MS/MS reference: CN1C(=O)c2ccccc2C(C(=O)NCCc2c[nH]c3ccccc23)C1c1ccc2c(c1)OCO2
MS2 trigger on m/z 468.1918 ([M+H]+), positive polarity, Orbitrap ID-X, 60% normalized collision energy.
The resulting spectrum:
strong (>30%): 277.0495 144.0807 249.0544
medium (5-30%): 164.0706 191.0491 251.0700 221.0597 193.0647 219.0440
weak (<5%): 165.0700 143.0729 223.0754
